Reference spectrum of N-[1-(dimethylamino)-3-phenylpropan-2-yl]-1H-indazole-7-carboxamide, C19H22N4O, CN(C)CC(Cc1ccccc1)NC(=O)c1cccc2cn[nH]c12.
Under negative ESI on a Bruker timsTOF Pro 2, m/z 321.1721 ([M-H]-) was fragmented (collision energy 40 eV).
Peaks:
115.0292 = 3% "C7H3N2-"
117.0455 = 64% "C7H5N2-"
142.0404 = 30% "C8H4N3-"
159.0556 = 4% "C9H7N2O-"
160.0512 = 36% "C8H6N3O-"
186.0673 = 100% "C10H8N3O-"
229.1082 = 3% "C12H13N4O-"
321.1722 = 3% "C19H21N4O-"
CCS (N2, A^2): 183.2
